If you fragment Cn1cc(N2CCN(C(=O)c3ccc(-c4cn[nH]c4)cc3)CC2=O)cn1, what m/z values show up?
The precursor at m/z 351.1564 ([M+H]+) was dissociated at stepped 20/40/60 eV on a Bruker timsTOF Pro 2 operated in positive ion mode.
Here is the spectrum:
-----
• 89.039, 105
• 115.055, 22
• 116.050, 351
• 143.061, 137
• 171.056, 999
• 351.157, 730
-----
